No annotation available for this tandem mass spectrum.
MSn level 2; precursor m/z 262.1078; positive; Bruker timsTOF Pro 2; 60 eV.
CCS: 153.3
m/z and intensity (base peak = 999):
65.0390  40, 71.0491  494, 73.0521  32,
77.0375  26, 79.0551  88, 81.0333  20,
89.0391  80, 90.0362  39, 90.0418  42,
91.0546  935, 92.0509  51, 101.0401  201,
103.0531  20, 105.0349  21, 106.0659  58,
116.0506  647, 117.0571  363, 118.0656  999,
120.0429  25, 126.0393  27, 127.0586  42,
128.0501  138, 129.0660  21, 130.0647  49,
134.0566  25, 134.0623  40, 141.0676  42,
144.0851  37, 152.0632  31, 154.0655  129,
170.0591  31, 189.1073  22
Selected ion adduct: [M+H]+
Neutral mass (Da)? 261.1001
What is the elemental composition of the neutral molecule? C14H15NO4
Which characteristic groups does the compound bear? carboxylic acid, amide, benzene ring
Connectivity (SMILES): O=C(O)C1CN(C(=O)C2CCCO2)c2ccccc21
Name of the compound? 1-(oxolane-2-carbonyl)-2,3-dihydro-1H-indole-3-carboxylic acid
